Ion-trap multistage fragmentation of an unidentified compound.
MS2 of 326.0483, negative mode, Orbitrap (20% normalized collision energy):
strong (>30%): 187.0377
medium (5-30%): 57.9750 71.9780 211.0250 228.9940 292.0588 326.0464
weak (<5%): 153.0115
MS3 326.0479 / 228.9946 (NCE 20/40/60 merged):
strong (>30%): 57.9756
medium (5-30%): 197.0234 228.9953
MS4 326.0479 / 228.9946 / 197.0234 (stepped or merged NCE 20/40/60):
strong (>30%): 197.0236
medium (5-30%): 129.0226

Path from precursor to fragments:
C12H13ClN5O2S-, minus C5H7NO gives C7H6ClN4OS-, minus S gives C7H6ClN4O-
Q: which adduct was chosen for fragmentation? [M-H]-. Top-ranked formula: C12H14ClN5O2S. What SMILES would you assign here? Cn1nc(C(=O)NNC(=S)NCc2ccco2)c(Cl)c1C.
